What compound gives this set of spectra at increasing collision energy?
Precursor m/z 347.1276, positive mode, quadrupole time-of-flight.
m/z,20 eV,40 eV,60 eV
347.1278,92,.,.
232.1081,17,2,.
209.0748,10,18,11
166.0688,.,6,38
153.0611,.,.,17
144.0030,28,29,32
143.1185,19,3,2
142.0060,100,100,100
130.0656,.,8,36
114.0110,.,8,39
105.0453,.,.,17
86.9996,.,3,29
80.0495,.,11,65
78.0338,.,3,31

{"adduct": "[M+H]+", "fragments": "232.1081 C12H14N3O2+, 142.0060 C6H5ClNO+, 130.0656 C9H8N+, 114.0110 C5H5ClN+, 105.0453 C6H5N2+, 80.0495 C5H6N+, 78.0338 C5H4N+", "formula": "C17H19ClN4O2", "smiles": "CN1C(=O)CC(CNC(=O)c2cc(Cl)cn2C)C1c1ccncc1", "name": "4-chloro-1-methyl-N-{[(2R,3S)-1-methyl-5-oxo-2-(pyridin-4-yl)pyrrolidin-3-yl]methyl}-1H-pyrrole-2-carboxamide"}
